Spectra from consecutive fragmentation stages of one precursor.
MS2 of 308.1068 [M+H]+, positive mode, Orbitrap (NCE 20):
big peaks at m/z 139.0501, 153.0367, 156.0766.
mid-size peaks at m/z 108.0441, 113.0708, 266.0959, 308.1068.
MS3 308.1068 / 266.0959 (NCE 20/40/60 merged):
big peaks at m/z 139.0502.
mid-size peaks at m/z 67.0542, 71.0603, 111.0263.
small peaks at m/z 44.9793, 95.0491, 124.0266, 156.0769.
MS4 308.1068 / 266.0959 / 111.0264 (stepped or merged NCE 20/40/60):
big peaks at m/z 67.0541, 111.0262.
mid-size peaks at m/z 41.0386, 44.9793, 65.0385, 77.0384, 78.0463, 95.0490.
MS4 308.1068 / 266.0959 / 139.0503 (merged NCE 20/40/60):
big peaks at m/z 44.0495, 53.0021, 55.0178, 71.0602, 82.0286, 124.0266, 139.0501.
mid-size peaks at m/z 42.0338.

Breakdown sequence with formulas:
C14H18N3O3S+, minus C2H2O gives C12H16N3O2S+, minus C6H9N3O2 gives C6H7S+
C14H18N3O3S+, minus C2H2O gives C12H16N3O2S+, minus C6H9NS gives C6H7N2O2+
{"formula": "C14H17N3O3S", "smiles": "COc1nn(C)cc1C(=O)NCCc1ccc(C(C)=O)s1", "name": "N-(2-(5-acetylthiophen-2-yl)ethyl)-3-methoxy-1-methyl-1H-pyrazole-4-carboxamide"}
